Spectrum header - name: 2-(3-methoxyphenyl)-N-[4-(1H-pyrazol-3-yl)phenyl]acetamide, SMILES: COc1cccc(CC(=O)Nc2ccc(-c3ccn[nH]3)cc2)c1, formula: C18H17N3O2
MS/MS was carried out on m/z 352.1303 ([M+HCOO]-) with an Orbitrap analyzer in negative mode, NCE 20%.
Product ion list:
306.124 999 C18H16N3O2-
184.051 165
44.998 55
